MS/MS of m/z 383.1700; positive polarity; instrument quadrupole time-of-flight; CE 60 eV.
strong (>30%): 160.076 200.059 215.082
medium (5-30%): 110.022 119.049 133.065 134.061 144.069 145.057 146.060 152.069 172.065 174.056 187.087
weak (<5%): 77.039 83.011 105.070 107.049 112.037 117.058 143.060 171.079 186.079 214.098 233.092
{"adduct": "[M+H]+", "neutral_mass": "382.1617", "fragments": "215.082 C12H11N2O2+; 200.059 C11H8N2O2+; 187.087 C11H11N2O+; 152.069 C6H9F3N+; 145.057 C6H7F2N2+; 110.022 C3H3F3N+", "formula": "C18H21F3N4O2", "smiles": "COc1cccc(-c2nc(C(=O)NC3CCN(CC(F)(F)F)C3)c(C)[nH]2)c1"}
